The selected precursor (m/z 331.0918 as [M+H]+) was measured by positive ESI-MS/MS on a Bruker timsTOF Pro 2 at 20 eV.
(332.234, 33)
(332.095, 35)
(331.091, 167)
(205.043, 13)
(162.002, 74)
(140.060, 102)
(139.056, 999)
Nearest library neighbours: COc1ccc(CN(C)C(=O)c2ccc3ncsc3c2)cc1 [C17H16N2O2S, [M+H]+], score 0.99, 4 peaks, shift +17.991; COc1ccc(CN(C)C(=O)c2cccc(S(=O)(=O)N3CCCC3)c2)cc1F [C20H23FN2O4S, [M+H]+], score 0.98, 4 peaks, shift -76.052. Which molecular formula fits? C17H15FN2O2S. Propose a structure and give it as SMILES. COc1ccc(CN(C)C(=O)c2ccc3ncsc3c2)cc1F.
